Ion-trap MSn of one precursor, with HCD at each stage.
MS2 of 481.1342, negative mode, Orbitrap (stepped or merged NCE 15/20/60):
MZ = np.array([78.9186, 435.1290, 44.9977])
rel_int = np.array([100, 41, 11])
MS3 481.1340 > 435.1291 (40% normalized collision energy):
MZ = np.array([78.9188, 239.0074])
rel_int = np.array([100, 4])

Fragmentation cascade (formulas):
C22H30BrN2O5- -(CH2O2)-> C21H28BrN2O3-
adduct	[M+HCOO]-
formula	C21H29BrN2O3
smiles	CC(C)CN1CC(C(=O)NCC2(c3ccc(Br)cc3)CCOCC2)CC1=O
